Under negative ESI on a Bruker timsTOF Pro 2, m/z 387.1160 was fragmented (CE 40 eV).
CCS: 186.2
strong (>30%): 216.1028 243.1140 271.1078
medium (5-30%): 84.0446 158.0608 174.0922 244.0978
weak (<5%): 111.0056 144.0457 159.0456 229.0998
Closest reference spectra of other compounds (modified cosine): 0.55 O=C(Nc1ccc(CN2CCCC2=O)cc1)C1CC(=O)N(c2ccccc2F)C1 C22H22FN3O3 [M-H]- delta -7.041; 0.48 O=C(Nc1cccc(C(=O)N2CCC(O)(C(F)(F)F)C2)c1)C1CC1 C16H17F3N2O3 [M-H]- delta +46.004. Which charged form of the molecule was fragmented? [M+HCOO]-. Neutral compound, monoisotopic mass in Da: 342.1191. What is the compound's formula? C16H17F3N2O3. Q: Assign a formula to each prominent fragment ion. 271.1078 C15H15N2O3-, 243.1140 C14H15N2O2-, 216.1028 C13H14NO2-. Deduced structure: O=C1CCCN1Cc1ccc(C(=O)N2CC(O)(C(F)(F)F)C2)cc1.
